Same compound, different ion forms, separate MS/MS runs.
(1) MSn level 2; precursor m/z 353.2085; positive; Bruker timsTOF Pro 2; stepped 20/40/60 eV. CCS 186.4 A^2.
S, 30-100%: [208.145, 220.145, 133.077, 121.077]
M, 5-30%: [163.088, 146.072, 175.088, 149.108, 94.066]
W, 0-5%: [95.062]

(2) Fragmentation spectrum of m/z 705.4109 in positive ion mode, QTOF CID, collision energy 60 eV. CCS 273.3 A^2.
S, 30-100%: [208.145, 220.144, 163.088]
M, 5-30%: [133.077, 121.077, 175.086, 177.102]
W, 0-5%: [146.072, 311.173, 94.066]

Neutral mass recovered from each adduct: 352.2012 from 353.2085 as [M+H]+; 352.2018 from 705.4109 as [2M+H]+.
1. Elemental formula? C19H24N6O
2. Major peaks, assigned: from the [2M+H]+ precursor, 220.144 C12H18N3O+, 208.145 C11H18N3O+, 163.088 C9H11N2O+, 133.077 C8H9N2+, 121.077 C7H9N2+
3. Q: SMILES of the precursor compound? n1cc(C2C(CNc3nc(C)ccc3C#N)CCC(=O)N2CC)cn1C
